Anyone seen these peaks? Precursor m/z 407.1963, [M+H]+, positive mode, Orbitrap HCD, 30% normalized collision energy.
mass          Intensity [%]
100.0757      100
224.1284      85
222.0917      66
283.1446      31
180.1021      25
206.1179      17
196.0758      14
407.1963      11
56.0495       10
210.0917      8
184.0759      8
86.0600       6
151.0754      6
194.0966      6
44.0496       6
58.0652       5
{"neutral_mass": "406.1893", "formula": "C24H26N2O4", "precursor_ion": "C24H27N2O4+", "fragments": "283.1446 C17H19N2O2+; 224.1284 C12H18NO3+; 222.0917 C15H12NO+; 180.1021 C10H14NO2+; 100.0757 C5H10NO+", "rdbe": "13", "name": "carvedilol", "smiles": "COc1ccccc1OCCNCC(O)COc1cccc2[nH]c3ccccc3c12"}
